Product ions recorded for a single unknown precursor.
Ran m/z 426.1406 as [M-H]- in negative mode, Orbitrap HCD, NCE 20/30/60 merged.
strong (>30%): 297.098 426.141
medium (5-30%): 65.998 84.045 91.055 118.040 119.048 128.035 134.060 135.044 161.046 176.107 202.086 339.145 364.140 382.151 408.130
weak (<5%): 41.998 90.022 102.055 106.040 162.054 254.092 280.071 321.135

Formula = C20H21N5O6
Class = Carboxylic acids and derivatives / Amino acids, peptides, and analogues
Smiles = Nc1nc(=O)c2c(CCc3ccc(C(=O)NC(CCC(=O)O)C(=O)O)cc3)c[nH]c2[nH]1
